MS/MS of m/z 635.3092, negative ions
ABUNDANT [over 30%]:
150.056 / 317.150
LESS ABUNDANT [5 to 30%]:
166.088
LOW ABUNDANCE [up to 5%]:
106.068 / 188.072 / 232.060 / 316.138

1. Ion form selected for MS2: [2M-H]-
2. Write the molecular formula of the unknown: C17H22N2O4
3. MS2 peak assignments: 317.150 C17H21N2O4-; 166.088 C9H12NO2-; 150.056 C8H8NO2-
4. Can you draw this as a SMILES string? Cc1ccc(C(=O)O)cc1NC(=O)CCC(=O)NC1CCCC1
5. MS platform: Bruker timsTOF Pro 2
6. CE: stepped 20/40/60 eV
7. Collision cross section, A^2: 245.9
